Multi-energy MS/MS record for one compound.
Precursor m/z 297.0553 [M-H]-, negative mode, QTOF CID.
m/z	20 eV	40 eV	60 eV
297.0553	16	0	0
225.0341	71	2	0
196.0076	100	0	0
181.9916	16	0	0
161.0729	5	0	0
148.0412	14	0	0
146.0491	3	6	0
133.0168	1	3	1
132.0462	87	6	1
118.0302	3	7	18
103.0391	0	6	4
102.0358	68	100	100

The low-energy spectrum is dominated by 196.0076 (C8H6NO3S-), the high-energy spectrum by 102.0358 (C7H4N-).
{"formula": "C12H14N2O5S", "smiles": "COc1cc(C#N)ccc1S(=O)(=O)N(C)C(C)C(=O)O"}
